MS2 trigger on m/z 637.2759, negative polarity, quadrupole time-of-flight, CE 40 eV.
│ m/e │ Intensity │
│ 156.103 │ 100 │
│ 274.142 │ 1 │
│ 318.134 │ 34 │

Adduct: [2M-H]-
Formula: C17H21NO5
Fragments: 318.134 C17H20NO5-; 156.103 C8H14NO2-
Name: 3-[1-(2,3-dihydro-1,4-benzodioxine-2-carbonyl)piperidin-2-yl]propanoic acid
Smiles: O=C(O)CCC1CCCCN1C(=O)C1COc2ccccc2O1
